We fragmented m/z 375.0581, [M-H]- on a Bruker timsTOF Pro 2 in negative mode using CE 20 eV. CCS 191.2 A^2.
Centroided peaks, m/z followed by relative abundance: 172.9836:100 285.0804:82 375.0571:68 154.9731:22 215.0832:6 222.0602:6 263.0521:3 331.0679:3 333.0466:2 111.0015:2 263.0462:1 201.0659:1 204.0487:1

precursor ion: C18H16ClN2O3S-
formula: C18H17ClN2O3S
rdbe: 11
smiles: CC(=O)N1CCc2cc(NC(=O)CS(=O)c3ccc(Cl)cc3)ccc21
